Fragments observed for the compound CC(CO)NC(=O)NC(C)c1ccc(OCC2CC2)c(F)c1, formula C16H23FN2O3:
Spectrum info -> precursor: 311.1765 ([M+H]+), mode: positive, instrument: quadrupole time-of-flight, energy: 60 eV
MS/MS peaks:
strong (>30%): 91.055 109.046 [C7H6F+] 139.056 [C8H8FO+]
medium (5-30%): 65.039 95.030 [C6H4F+] 101.039 [C8H5+] 111.061 [C7H8F+] 119.050 121.046 [C8H6F+]
weak (<5%): 75.024 76.076 [C3H10NO+] 113.040 [C6H6FO+]
Ion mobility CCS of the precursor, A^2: 177.0
